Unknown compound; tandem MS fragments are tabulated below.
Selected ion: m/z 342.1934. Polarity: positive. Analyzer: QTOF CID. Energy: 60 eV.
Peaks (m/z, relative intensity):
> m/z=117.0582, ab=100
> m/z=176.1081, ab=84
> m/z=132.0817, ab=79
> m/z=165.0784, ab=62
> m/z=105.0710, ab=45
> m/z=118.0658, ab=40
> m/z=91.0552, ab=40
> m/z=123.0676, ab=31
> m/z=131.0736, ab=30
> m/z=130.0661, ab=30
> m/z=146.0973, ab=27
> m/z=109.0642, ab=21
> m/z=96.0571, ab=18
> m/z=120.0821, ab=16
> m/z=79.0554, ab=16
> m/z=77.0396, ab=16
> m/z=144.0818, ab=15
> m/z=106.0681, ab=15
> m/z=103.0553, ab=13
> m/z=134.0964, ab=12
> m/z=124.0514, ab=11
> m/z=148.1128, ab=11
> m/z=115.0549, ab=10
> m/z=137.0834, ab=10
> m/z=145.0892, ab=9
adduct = [M+H]+
formula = C18H23N5O2
smiles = Cc1ccc(C(=O)Nc2cncnc2N(C)C)cc1N1CCOCC1
